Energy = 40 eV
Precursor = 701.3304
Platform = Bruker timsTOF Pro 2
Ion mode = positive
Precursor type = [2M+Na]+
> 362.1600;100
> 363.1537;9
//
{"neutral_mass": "339.1695", "formula": "C18H21N5O2"}
